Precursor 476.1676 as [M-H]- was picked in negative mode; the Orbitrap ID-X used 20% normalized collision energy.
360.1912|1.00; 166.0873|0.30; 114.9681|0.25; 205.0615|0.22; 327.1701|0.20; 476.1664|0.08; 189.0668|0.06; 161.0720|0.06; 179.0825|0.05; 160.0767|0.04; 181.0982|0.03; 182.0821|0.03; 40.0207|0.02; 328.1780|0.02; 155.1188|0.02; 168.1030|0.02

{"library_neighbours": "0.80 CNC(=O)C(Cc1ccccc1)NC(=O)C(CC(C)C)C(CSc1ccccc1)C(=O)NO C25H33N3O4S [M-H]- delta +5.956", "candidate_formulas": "C22H33ClFNO5S (-0.7 ppm), C23H31N3O4S2 (-1.5 ppm), C13H26F3N9O5S (+4.0 ppm), C17H29Cl2N9O3 (-4.5 ppm), C25H33Cl2N3S (-4.9 ppm); 131 CHNOPSFCl formulas within 5 ppm", "formula": "C23H31N3O4S2", "precursor_ion": "C23H30N3O4S2-", "class": "Organic acids and derivatives > Carboxylic acids and derivatives > Amino acids, peptides, and analogues", "name": "batimastat", "smiles": "CNC(=O)C(Cc1ccccc1)NC(=O)C(CC(C)C)C(CSc1cccs1)C(=O)NO"}
